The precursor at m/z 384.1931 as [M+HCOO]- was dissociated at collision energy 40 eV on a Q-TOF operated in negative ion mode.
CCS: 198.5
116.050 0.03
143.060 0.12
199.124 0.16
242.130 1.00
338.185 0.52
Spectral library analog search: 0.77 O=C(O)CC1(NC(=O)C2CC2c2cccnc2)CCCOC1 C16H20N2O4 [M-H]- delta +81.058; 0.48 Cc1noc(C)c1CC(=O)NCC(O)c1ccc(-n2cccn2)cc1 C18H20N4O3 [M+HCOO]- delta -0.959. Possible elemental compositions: C20H25N3O2 (+0.6 ppm), C14H31Cl2N5 (-2.2 ppm), C12H29N5O4S (+2.6 ppm); 28 CHNOPSFCl formulas within 10 ppm. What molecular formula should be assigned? C20H25N3O2. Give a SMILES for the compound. CC(C)(C)c1nn(-c2ccccc2)cc1C(=O)NC1C=CC(CO)C1.
